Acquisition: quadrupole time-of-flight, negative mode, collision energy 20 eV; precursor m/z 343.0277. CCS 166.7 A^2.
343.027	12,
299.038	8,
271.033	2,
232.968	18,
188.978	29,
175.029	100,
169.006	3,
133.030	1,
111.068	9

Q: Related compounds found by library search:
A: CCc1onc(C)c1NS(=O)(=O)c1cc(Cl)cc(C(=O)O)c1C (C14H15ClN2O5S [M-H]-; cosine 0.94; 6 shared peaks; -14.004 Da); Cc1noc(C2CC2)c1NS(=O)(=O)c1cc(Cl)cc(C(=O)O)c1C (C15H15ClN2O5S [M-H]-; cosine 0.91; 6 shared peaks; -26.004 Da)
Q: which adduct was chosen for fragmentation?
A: [M-H]-
Q: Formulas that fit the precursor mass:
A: C9H16N2O8S2 (+0.5 ppm), C12H13ClN4O4S (+1.1 ppm), C11H10F2N6OS2 (+7.0 ppm); 129 CHNOPSFCl formulas within 10 ppm
Q: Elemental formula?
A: C12H13ClN4O4S
Q: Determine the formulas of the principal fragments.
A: 299.038 C11H12ClN4O2S-; 232.968 C8H6ClO4S-; 188.978 C7H6ClO2S-; 175.029 C4H7N4O2S-; 111.068 C4H7N4-
Q: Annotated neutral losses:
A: CO2 (carbon dioxide) to 299.038
Q: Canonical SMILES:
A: Cc1c(C(=O)O)cc(Cl)cc1S(=O)(=O)Nc1nnn(C)c1C
